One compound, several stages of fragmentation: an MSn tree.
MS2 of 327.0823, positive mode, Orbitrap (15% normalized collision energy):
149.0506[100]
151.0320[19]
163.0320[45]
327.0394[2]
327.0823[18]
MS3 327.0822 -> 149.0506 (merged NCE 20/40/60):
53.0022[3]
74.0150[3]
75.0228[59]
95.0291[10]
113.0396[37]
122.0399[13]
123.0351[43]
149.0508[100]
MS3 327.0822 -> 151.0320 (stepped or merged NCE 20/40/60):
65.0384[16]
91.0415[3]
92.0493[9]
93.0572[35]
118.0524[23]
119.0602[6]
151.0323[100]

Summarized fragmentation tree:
C15H12FN6S+ -(C8H5FN4)-> C7H7N2S+
adduct: [M+H]+
formula: C15H11FN6S
smiles: Fc1ccc(-n2nnnc2CSc2nc3ccccc3[nH]2)cc1
